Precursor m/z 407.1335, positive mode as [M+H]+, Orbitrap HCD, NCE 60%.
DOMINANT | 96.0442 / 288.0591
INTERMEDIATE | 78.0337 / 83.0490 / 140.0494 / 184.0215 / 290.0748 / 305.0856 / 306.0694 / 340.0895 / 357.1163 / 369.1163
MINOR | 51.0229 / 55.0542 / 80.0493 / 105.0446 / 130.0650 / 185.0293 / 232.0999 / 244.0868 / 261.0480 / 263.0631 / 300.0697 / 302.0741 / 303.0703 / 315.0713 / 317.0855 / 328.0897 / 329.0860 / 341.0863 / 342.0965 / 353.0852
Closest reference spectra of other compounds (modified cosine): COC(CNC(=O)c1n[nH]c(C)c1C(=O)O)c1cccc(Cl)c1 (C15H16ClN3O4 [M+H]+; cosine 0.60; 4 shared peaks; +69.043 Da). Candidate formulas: C22H19FN4OS (-0.3 ppm), C16H18F4N4O4 (-0.5 ppm), C11H21F3N6O5S (+3.9 ppm), C21H24ClFN2OS (-4.8 ppm); 92 CHNOPSFCl formulas within 5 ppm. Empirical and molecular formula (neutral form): C22H19FN4OS. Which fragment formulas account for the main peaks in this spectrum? 369.1163 C22H17N4S+, 357.1163 C21H17N4S+, 340.0895 C21H14N3S+, 305.0856 C17H13N4S+, 290.0748 C17H12N3S+, 288.0591 C17H10N3S+, 96.0442 C5H6NO+, 83.0490 C5H7O+. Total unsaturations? 15. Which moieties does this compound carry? alcohol; benzene ring; pyridine; pyrrolidine; thiophene; pyrimidine. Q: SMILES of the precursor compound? OCC1(F)CCN(c2nc(-c3ccccn3)nc3scc(-c4ccccc4)c23)C1.
